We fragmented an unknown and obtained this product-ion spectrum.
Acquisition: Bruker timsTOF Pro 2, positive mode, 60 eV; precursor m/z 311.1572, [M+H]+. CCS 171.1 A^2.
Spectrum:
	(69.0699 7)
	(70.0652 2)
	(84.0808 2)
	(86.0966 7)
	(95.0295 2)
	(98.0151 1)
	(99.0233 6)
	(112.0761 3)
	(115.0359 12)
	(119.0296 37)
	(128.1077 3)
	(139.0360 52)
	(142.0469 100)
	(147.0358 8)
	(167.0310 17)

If [M+H]+ is correct, the neutral compound is 311.1572 - 1.0073 = 310.1499 Da.
A 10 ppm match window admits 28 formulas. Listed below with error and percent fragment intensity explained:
C9H20F2N8S -0.2 ppm, 52%
C16H20F2N2O2 +2.1 ppm, 100%
C9H17F3N8O +7.0 ppm, 54%
C11H18F4N6 -9.6 ppm, 52%
On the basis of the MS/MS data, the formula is C16H20F2N2O2 (+2.1 ppm; 7 rings and double bonds).
Interpreting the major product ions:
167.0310 C9H5F2O+, loss of C7H16N2O
142.0469 C7H6F2N+, loss of C9H15NO2
139.0360 C8H5F2+, loss of C8H16N2O2
119.0296 C8H4F+, loss of C8H17FN2O2
115.0359 C6H5F2+, loss of C10H16N2O2
Parts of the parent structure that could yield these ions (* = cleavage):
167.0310 *C(=O)CC(*)c1ccc(F)cc1F
142.0469 *NC(*)c1ccc(F)cc1F
139.0360 *CC(*)c1ccc(F)cc1F
115.0359 *c1ccc(F)cc1F
ID: CC(=O)NC(CC(=O)N1CCCC1C)c1ccc(F)cc1F  FORMULA: C16H20F2N2O2
